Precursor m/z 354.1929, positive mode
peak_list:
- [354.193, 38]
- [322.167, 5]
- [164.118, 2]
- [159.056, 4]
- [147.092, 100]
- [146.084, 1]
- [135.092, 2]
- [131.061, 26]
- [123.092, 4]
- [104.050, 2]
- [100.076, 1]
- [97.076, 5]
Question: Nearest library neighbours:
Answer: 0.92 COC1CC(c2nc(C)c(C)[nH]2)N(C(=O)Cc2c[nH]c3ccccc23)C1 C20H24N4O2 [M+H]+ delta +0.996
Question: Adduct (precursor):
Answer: [M+H]+
Question: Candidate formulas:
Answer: C19H23N5O2 (+1.3 ppm), C19H31NOS2 (+2.6 ppm), C17H28N3O3P (-3.4 ppm), C14H29FN3O4P (-6.6 ppm), C17H22F3N5 (+8.2 ppm); 34 CHNOPSFCl formulas within 10 ppm
Question: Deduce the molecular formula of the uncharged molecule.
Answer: C19H23N5O2
Question: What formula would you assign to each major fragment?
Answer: 322.167 C18H20N5O+, 159.056 C9H7N2O+, 147.092 C9H11N2+, 131.061 C8H7N2+, 123.092 C7H11N2+, 97.076 C5H9N2+
Question: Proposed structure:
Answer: C1(c2nc(C)c(C)[nH]2)CC(OC)CN1C(=O)Cc1c[nH]c2ncccc12
Question: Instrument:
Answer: Bruker timsTOF Pro 2
Question: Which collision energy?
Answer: stepped 20/40/60 eV
Question: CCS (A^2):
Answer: 177.3
